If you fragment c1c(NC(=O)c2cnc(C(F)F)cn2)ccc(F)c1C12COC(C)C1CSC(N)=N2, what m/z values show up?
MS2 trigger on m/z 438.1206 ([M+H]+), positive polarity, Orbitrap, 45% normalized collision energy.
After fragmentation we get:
77.017 26 CH5N2S+
131.041 11 C5H5F2N2+
147.036 79
148.056 11
161.076 10 C11H10F+
175.031 39
177.095 19
186.071 79 C12H9FN+
187.079 10
188.087 9 C12H11FN+
205.090 15
280.069 32 C13H9F3N3O+
290.054 8 C14H7F3N3O+
294.049 35
296.100 7 C17H12F2N3+
302.090 14 C16H11F3N3+
316.106 100 C17H13F3N3+
326.090 10 C18H11F3N3+
334.116 10 C17H15F3N3O+
344.100 35 C18H13F3N3O+
